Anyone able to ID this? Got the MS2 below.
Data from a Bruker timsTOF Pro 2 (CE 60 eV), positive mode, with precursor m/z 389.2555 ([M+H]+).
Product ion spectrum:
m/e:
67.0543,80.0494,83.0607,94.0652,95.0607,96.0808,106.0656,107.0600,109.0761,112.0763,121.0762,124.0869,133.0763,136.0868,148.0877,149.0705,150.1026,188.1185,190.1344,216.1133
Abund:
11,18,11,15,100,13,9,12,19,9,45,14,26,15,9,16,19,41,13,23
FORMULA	C21H32N4O3
SMILES	N1(CC2(O)CCC2)CC(C(=O)N2CCOCC23CCC3)C(c2cnn(C)c2)C1
